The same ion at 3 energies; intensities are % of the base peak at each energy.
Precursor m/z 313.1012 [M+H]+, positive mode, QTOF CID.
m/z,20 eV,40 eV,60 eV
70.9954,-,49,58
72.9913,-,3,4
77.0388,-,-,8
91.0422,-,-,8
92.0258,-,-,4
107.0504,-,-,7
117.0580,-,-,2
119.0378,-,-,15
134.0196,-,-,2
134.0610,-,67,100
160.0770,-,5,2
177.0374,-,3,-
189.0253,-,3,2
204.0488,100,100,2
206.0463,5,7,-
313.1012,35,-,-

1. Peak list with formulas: 204.0488 C11H10NOS+
2. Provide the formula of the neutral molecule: C17H16N2O2S
3. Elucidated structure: COc1cccc(-c2nc(COc3ccc(C)cn3)cs2)c1
